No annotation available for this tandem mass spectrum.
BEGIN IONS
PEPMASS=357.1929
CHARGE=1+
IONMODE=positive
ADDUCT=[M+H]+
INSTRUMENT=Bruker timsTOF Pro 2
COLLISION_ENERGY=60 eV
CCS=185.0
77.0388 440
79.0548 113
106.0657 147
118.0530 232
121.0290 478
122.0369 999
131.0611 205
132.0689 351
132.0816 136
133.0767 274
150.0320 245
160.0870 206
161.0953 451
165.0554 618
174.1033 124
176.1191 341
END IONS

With [M+H]+ as the ion type, we get M = 357.1929 - 1.0073 = 356.1856.
Candidates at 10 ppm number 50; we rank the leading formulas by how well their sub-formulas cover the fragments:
C16H25FN4O4 -1.0 ppm, 96%
C19H24N4O3 +2.2 ppm, 96%
C16H28N4O3S -7.3 ppm, 96%
C14H25ClN8O +4.6 ppm, 92%
Equal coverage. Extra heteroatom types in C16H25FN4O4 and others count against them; C19H24N4O3 stands (+2.2 ppm, RDBE 10).
Taking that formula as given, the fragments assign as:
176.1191 C10H14N3+, loss of C9H11NO3
165.0554 C9H9O3+, loss of C10H16N4
133.0767 C8H9N2+, loss of C11H16N2O3
132.0689 C8H8N2+, loss of C11H17N2O3
121.0290 C7H5O2+, loss of C12H20N4O
118.0530 C7H6N2+, loss of C12H19N2O3
77.0388 C6H5+, loss of C13H20N4O3; phenyl
The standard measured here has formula C19H24N4O3 and structure COc1cccc(C(=O)N2CCCC2c2ccc(N(C)C)nn2)c1OC.
